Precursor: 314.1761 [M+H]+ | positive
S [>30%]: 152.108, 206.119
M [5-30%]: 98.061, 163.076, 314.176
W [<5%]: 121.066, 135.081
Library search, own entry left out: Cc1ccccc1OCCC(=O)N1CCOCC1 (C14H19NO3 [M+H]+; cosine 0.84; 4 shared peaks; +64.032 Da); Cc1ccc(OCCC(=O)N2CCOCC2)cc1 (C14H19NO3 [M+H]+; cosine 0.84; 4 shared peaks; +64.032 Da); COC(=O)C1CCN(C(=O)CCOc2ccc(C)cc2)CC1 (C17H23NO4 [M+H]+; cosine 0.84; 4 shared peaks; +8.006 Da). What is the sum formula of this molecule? C19H23NO3. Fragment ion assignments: 206.119 C12H16NO2+, 152.108 C9H14NO+, 98.061 C5H8NO+. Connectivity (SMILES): Cc1ccc(OCCNC(=O)CCOc2cccc(C)c2)cc1. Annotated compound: 3-(3-methylphenoxy)-N-[2-(4-methylphenoxy)ethyl]propanamide. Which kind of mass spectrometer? Bruker timsTOF Pro 2. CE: 20 eV. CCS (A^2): 184.9.
